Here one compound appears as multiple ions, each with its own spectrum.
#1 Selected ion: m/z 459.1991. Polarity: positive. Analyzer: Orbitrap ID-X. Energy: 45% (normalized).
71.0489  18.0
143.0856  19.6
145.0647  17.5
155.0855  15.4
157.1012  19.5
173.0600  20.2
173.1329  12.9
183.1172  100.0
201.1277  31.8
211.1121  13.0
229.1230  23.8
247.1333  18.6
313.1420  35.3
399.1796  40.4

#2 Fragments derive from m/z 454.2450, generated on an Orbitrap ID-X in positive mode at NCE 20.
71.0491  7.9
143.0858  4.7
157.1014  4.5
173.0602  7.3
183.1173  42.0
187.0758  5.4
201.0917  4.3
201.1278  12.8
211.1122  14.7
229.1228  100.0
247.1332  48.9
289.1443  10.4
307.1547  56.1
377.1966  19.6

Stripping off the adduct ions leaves 436.2099 from 459.1991 as [M+Na]+, 436.2112 from 454.2450 as [M+NH4]+.
Formula: C23H32O8
Fragments: from the [M+NH4]+ precursor, 377.1966 C21H29O6+, 307.1547 C17H23O5+, 289.1443 C17H21O4+, 247.1332 C15H19O3+, 229.1228 C15H17O2+
Smiles: C=C1C(=O)OC2CC(COC(=O)C(C)C)=C(C(C)CCCOC(C)=O)C(OC(C)=O)C12
Reported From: Eriophyllum lanatum
